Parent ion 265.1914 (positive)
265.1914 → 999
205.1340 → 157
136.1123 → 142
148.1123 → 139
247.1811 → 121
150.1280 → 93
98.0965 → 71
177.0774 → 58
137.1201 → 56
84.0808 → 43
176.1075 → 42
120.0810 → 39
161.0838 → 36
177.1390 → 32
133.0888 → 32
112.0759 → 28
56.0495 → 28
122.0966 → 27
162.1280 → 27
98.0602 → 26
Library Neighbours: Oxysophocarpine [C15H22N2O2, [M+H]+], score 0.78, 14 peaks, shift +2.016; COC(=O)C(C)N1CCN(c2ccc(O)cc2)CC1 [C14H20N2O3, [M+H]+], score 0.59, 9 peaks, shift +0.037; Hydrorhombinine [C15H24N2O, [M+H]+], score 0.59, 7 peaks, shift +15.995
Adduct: [M+H]+
Formula: C15H24N2O2
Fragments: 247.1811 C15H23N2O+, 205.1340 C12H17N2O+, 150.1280 C10H16N+, 148.1123 C10H14N+, 136.1123 C9H14N+
Class: Alkaloids and derivatives > Lupin alkaloids > Matrine alkaloids
Np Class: Alkaloids > Lysine alkaloids > Quinolizidine alkaloids
Name: Oxymatrine
Smiles: O=C1CCCC2C3CCC[N+]4([O-])CCCC(CN12)C34
Main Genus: Sophora
Instrument: Orbitrap ID-X
Collision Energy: merged NCE 20/45/60
